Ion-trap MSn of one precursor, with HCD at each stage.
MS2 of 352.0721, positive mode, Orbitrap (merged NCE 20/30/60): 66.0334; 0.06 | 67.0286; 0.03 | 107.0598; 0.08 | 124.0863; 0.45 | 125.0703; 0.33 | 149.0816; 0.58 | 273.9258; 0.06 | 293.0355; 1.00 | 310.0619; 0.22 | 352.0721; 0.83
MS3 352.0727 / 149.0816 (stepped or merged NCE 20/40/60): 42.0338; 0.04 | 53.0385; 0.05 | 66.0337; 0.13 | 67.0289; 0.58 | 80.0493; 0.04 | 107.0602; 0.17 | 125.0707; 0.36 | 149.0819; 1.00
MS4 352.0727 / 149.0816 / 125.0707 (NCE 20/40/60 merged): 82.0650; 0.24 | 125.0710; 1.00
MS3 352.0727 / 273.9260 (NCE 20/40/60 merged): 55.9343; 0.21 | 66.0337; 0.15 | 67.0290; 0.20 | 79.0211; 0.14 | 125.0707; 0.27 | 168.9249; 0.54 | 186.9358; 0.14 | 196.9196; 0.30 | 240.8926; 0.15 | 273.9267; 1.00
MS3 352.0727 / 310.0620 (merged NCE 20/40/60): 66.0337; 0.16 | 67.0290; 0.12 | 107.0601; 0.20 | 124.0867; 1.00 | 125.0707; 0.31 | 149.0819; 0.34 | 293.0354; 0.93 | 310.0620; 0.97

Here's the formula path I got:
C15H16Cl2N5O+, minus C8H7Cl2NO gives C7H9N4+
C15H16Cl2N5O+, minus C2H2O gives C13H14Cl2N5+
Adduct: [M+H]+
Formula: C15H15Cl2N5O
Smiles: CC(=O)N=C(Nc1nc(C)cc(C)n1)Nc1ccc(Cl)cc1Cl
